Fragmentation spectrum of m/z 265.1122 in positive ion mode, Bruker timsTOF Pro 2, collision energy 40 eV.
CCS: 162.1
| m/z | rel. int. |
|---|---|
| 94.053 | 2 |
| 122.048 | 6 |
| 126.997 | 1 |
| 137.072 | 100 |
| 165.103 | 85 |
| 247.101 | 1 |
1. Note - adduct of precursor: [M+H]+
2. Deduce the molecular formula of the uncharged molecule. C12H16N4OS
3. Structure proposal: O=C(Nc1nccs1)c1cc(C(C)C)nn1CC
